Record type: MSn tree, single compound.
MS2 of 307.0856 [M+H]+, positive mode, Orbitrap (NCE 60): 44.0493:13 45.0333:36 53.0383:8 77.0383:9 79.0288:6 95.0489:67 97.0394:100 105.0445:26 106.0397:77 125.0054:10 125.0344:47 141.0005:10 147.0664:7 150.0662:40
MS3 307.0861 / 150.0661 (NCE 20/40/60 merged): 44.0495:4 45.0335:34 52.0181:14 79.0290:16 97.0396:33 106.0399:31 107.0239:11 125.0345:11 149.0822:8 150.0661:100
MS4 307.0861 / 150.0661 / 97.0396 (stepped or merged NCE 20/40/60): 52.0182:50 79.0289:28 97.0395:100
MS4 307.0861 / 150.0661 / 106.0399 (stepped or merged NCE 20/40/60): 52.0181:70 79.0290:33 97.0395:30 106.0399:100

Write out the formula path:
C13H15N4O3S+, minus C6H7NO2S gives C7H8N3O+, minus C3H3N gives C4H5N2O+
C13H15N4O3S+, minus C6H7NO2S gives C7H8N3O+, minus C2H4O gives C5H4N3+
Q: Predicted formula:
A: C13H14N4O3S
Q: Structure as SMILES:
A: c1cncc(C(=O)NCCNS(=O)(=O)c2ccccc2)n1
Q: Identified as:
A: N-{2-[(phenylsulfonyl)amino]ethyl}pyrazine-2-carboxamide
